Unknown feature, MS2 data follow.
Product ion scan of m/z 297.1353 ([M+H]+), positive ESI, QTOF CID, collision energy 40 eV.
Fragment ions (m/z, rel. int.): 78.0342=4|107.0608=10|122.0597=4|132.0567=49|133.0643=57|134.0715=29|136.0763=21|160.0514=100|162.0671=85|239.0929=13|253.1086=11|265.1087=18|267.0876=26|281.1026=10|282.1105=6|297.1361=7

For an [M+H]+ ion, the uncharged species has mass 297.1353 - 1.0073 = 296.1280 Da.
Formula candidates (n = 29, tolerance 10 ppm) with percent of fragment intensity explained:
C16H16N4O2 +2.4 ppm, 100%
C14H21N2O3P -3.2 ppm, 100%
C15H21ClN2O2 -3.8 ppm, 100%
Parsimony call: C16H16N4O2 (+2.4 ppm, RDBE 11) beats C14H21N2O3P, which covers the fragments equally but needs more heteroatom kinds.
So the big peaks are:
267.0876 C14H11N4O2+, loss of C2H6
162.0671 C8H8N3O+, loss of C8H9NO
160.0514 C8H6N3O+, loss of C8H11NO
134.0715 C7H8N3+, loss of C9H9NO2
132.0567 C7H6N3+, loss of C9H11NO2
Fragment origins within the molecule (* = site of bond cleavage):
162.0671 *C(=O)c1cnc2c(cnn2C)c1
160.0514 *C(=O)c1cnc2c(cnn2C)c1
134.0715 *c1cnc2c(cnn2C)c1
132.0567 *c1cnc2c(cnn2C)c1
The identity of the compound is COc1ccc(N(C)C(=O)c2cnc3c(cnn3C)c2)cc1, formula C16H16N4O2.
